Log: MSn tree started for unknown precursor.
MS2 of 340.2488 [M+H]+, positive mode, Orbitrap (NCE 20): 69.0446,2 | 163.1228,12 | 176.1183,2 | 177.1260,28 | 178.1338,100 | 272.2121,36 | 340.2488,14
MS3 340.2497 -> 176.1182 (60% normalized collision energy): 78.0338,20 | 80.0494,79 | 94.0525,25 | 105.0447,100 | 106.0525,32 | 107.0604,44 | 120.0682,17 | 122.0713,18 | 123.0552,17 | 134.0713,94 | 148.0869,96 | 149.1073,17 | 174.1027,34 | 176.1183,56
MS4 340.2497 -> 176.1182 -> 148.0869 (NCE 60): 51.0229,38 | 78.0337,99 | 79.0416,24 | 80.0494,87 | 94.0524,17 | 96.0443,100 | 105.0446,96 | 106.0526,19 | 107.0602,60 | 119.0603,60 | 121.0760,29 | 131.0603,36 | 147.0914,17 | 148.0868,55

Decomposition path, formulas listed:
C20H30N5+ -(C10H16N2)-> C10H14N3+ -(C2H4)-> C8H10N3+
Q: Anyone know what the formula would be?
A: C20H29N5
Q: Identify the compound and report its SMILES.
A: c1cc(CNC(c2ncc[nH]2)C2CCCCC2)cc(N2CCCC2)n1
